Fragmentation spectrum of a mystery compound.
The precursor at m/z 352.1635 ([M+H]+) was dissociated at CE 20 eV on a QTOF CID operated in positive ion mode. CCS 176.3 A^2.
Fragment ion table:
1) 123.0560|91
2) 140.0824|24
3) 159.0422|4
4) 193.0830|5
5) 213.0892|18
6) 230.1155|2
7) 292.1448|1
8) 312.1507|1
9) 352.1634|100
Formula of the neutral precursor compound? C18H20F3N3O. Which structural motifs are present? amide; benzene ring; pyrazole; trifluoromethyl. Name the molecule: 4,5-dimethyl-N-{2-[4-(trifluoromethyl)phenyl]cyclopentyl}-1H-pyrazole-3-carboxamide. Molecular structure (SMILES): Cc1[nH]nc(C(=O)NC2CCCC2c2ccc(C(F)(F)F)cc2)c1C.
